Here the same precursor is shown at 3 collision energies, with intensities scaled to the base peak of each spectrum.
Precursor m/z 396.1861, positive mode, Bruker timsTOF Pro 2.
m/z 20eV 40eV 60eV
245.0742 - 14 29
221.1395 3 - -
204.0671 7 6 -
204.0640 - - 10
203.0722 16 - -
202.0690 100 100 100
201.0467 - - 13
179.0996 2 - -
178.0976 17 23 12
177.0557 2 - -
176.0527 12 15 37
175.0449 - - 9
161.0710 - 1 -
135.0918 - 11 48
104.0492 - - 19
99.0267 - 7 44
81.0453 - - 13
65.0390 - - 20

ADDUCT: [M+H]+
FRAGMENTS: 245.0742 C13H13N2OS+; 202.0690 C12H12NS+; 201.0467 C11H9N2S+; 178.0976 C9H12N3O+; 176.0527 C10H10NS+; 135.0918 C8H11N2+; 104.0492 C7H6N+; 81.0453 C4H5N2+
FORMULA: C21H25N5OS
SMILES: Cc1nc(-c2ccccc2)sc1C(C)NC(=O)N1CCC(c2ccn[nH]2)CC1
NAME: N-[1-(4-methyl-2-phenyl-1,3-thiazol-5-yl)ethyl]-4-(1H-pyrazol-5-yl)piperidine-1-carboxamide
